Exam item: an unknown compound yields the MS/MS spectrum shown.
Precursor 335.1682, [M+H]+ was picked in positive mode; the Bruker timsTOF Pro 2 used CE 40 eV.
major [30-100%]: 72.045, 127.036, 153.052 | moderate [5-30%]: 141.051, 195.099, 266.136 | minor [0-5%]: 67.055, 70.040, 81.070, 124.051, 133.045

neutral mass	334.1605
precursor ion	C17H21F2N4O+
formula	C17H20F2N4O
smiles	C1CCC(CNC(=O)CCn2cncn2)(c2c(F)cccc2F)C1
name	N-{[1-(2,6-difluorophenyl)cyclopentyl]methyl}-3-(1H-1,2,4-triazol-1-yl)propanamide
